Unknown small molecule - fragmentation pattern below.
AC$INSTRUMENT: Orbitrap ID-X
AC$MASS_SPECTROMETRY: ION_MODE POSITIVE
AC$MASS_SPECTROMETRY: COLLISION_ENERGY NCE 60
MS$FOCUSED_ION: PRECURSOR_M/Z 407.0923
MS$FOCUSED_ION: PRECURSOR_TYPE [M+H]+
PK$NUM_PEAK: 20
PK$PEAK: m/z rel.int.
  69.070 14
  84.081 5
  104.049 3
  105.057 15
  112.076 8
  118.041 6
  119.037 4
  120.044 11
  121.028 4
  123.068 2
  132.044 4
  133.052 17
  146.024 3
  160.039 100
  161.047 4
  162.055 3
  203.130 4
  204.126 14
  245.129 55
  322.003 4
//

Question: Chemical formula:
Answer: C20H20Cl2N2O3
Question: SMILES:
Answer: O=C(COc1ccc(Cl)cc1Cl)Nc1ccc(C(=O)N2CCCCC2)cc1
